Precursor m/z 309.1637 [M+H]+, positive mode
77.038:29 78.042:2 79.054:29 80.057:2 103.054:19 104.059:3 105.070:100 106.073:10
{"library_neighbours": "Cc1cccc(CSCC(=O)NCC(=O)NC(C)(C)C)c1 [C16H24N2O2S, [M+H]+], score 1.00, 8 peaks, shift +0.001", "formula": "C16H24N2O2S", "precursor_ion": "C16H25N2O2S+", "rdbe": "6", "smiles": "Cc1ccc(CSCC(=O)NCC(=O)NC(C)(C)C)cc1", "instrument": "Bruker timsTOF Pro 2", "collision_energy": "60 eV", "ccs": "172.8"}
